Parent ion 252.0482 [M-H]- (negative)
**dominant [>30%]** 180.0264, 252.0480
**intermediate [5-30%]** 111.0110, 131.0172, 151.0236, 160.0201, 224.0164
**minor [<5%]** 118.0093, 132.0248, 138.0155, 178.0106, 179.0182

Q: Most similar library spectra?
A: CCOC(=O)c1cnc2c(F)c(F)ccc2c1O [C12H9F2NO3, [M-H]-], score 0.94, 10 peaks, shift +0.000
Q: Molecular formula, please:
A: C12H9F2NO3
Q: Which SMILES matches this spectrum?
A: c1c(F)cc(F)c2ncc(C(=O)OCC)c(O)c12
Q: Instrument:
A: Bruker timsTOF Pro 2
Q: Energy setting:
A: 20/40/60 eV combined
Q: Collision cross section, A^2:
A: 149.7
